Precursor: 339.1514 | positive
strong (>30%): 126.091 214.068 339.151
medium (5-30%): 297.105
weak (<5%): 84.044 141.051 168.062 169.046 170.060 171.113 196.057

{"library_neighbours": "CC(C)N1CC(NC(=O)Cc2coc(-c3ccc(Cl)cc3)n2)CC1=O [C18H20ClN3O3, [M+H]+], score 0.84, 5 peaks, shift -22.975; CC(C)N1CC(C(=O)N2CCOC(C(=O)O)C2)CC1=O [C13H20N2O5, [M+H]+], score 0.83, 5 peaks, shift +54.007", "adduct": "[M+H]+", "neutral_mass": "338.1442", "formula": "C17H20F2N2O3", "name": "(2S)-N-[3-(2,6-difluorophenyl)oxetan-3-yl]-5-oxo-1-(propan-2-yl)pyrrolidine-2-carboxamide", "smiles": "O=C1CCC(C(=O)NC2(c3c(F)cccc3F)COC2)N1C(C)C", "instrument": "Orbitrap ID-X", "collision_energy": "NCE 15"}
